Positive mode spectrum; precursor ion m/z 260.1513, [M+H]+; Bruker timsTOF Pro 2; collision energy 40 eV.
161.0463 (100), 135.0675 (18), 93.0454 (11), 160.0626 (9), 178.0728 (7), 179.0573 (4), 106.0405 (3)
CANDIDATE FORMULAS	C13H17N5O (+2.8 ppm), C12H22ClN3O (-4.3 ppm), C7H19F2N5O3 (-6.1 ppm); 8 CHNOPSFCl formulas within 10 ppm
FORMULA	C13H17N5O
SMILES	Cc1ccnc2nc(C(=O)NCC3CCCC3)nn12
NAME	N-(cyclopentylmethyl)-7-methyl-[1,2,4]triazolo[1,5-a]pyrimidine-2-carboxamide
